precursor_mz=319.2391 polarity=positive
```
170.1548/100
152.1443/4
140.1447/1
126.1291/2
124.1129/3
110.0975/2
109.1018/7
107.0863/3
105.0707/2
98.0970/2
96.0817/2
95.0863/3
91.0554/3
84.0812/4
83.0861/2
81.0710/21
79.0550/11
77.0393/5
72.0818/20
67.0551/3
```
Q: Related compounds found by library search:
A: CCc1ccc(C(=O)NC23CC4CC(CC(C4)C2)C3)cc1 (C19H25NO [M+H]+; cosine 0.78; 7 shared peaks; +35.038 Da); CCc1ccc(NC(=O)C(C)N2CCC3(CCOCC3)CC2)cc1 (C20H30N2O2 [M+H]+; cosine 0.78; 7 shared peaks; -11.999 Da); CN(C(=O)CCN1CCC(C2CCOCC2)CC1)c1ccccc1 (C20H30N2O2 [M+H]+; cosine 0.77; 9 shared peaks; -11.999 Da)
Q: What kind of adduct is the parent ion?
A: [M+H]+
Q: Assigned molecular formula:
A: C19H30N2O2
Q: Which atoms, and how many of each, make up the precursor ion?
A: C19H31N2O2+
Q: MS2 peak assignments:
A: 170.1548 C10H20NO+, 152.1443 C10H18N+, 109.1018 C8H13+, 84.0812 C5H10N+, 81.0710 C6H9+, 79.0550 C6H7+, 77.0393 C6H5+, 72.0818 C4H10N+
Q: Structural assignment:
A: Cc1ccc(NC(=O)C(C)N2CCCC(CCO)CC2)cc1C
Q: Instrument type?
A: Bruker timsTOF Pro 2
Q: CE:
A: 60 eV
